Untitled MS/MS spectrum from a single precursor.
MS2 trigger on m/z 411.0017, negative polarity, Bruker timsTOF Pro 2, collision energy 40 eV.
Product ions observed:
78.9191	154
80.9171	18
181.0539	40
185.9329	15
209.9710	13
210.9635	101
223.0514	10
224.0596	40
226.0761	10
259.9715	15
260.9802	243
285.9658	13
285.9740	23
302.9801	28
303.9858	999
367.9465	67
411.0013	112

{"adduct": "[M-H]-", "formula": "C16H17BrN2O4S", "smiles": "CCCOc1cc(S(=O)(=O)Nc2ccccc2C(N)=O)ccc1Br"}
